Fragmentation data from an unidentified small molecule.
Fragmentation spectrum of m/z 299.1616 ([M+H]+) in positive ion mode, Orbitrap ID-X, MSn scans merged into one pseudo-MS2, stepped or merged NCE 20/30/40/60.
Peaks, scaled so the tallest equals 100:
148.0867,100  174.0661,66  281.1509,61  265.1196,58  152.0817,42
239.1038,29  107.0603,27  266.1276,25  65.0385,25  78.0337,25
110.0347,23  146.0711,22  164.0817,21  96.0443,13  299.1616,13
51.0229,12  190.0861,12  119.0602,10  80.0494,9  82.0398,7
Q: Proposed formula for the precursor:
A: C15H19N6O+
Q: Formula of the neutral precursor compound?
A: C15H18N6O
Q: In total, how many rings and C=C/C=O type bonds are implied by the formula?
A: 10
Q: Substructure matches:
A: amide; pyridine; pyrazole
Q: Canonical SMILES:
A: Cc1nn(C)c2ncc(C(=O)Nc3cc(C(C)C)[nH]n3)cc12
